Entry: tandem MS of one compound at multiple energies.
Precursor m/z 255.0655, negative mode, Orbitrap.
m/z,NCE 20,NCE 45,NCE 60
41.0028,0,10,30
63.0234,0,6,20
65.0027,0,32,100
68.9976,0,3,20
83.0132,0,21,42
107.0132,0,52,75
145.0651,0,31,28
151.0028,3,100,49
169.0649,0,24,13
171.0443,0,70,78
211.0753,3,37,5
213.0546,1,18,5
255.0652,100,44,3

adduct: [M-H]-
fragments: 211.0753 C14H11O2-, 151.0028 C7H3O4-, 107.0132 C6H3O2-, 63.0234 C5H3-
formula: C15H12O4
class: Linear 1,3-diarylpropanoids
np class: Shikimates and Phenylpropanoids; Flavonoids
smiles: Oc1cc(O)cc(O)c1C(=O)C=Cc1ccccc1
name: Pinocembrin chalcone
reported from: Populus szechuanica, Populus laurifolia, Piper lanceifolium, Helichrysum acutatum and 19 more
